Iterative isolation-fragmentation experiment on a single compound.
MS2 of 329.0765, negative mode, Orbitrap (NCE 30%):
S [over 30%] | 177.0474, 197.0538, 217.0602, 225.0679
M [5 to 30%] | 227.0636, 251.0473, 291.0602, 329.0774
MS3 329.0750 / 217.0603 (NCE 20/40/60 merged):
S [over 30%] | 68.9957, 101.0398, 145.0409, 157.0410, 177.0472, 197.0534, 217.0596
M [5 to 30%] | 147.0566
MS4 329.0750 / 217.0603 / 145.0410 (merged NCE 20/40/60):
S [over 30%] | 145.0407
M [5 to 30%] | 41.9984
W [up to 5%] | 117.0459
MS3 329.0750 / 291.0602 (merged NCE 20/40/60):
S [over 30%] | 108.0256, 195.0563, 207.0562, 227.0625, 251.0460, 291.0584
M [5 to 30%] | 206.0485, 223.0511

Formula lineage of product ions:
C14H12F3N2O4-, minus C5H4O3 gives C9H8F3N2O-, minus CH3F3 gives C8H5N2O-
Question: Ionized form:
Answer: [M-H]-
Question: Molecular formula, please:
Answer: C14H13F3N2O4
Question: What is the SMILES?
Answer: O=C(NCC(F)(F)F)c1ccccc1NC(=O)C1CC1C(=O)O
